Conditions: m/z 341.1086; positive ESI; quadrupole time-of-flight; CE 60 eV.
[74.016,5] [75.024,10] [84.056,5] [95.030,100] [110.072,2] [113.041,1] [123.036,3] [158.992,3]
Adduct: [M+H]+
Formula: C14H17FN4O3S
Precursor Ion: C14H18FN4O3S+
Smiles: COC1CC(c2nncn2C)N(S(=O)(=O)c2cccc(F)c2)C1
